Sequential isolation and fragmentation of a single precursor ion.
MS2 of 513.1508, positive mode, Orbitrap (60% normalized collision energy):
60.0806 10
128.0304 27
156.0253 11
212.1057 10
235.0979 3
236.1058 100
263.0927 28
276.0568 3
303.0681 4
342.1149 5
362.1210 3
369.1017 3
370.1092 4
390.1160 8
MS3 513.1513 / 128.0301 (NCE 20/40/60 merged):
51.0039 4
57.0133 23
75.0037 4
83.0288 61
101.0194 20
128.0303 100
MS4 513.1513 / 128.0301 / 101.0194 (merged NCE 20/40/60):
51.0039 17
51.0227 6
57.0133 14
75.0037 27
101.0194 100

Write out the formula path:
C24H23F2N6O3S+, minus C18H19N5O3S gives C6H4F2N+, minus CHN gives C5H3F2+
Question: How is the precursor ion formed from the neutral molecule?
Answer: [M+H]+
Question: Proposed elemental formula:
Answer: C24H22F2N6O3S
Question: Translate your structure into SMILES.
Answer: CCN(C)S(=O)(=O)Nc1ccc(F)c(C(=O)c2c[nH]c3ncc(-c4cnc(C5CC5)nc4)cc23)c1F
